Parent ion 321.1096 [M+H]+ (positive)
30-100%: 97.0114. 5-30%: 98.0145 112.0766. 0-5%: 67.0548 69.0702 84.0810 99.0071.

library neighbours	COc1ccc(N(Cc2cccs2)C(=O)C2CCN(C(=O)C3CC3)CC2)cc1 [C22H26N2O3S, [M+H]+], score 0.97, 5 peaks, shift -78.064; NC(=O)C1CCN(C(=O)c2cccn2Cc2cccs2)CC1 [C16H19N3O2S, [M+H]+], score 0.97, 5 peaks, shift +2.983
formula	C16H20N2OS2
smiles	NC1CCC(C(=O)N(Cc2cccs2)Cc2cccs2)C1
name	3-amino-N,N-bis[(thiophen-2-yl)methyl]cyclopentane-1-carboxamide
instrument	Bruker timsTOF Pro 2
collision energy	40 eV
ccs	174.7
